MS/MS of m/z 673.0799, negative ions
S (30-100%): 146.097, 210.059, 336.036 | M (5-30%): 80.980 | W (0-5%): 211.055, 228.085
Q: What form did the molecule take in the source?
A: [2M-H]-
Q: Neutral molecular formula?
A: C15H15NO4S2
Q: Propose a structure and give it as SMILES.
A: Cc1ccc2c(c1)CCCN2S(=O)(=O)c1cc(C(=O)O)cs1
Q: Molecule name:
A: 5-[(6-methyl-1,2,3,4-tetrahydroquinolin-1-yl)sulfonyl]thiophene-3-carboxylic acid
Q: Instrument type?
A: Bruker timsTOF Pro 2
Q: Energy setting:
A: 20/40/60 eV combined
Q: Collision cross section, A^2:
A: 237.7
